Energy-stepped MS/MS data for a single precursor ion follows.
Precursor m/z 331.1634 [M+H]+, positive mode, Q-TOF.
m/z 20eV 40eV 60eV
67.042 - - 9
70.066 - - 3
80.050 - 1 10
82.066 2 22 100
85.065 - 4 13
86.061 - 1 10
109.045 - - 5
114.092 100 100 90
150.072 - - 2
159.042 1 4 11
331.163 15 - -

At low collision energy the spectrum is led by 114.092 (C6H12NO+); at high energy, 82.066 (C5H8N+) takes over.
What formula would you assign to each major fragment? 159.042 C8H6F3+, 114.092 C6H12NO+, 85.065 C5H9O+, 82.066 C5H8N+. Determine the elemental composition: C16H21F3N2O2. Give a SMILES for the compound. COCC1(C(=O)N(C)Cc2ccccc2C(F)(F)F)CCCN1.
